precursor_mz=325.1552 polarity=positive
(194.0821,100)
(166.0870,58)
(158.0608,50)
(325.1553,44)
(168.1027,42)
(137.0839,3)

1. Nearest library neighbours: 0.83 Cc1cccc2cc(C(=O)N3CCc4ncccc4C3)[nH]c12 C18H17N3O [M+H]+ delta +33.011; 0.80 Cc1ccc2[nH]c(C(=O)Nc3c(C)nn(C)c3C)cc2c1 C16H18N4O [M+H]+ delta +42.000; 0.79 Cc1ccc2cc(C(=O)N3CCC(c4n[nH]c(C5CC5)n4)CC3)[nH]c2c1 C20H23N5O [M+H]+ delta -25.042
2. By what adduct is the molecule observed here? [M+H]+
3. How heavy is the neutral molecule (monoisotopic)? 324.1474
4. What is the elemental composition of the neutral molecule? C19H20N2O3
5. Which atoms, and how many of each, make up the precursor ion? C19H21N2O3+
6. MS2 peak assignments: 194.0821 C10H12NO3+; 166.0870 C9H12NO2+; 158.0608 C10H8NO+
7. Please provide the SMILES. COc1ccc(N(C)C(=O)c2c(C)[nH]c3ccccc23)cc1OC
8. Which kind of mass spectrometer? Bruker timsTOF Pro 2
9. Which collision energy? 20 eV
10. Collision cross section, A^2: 180.2
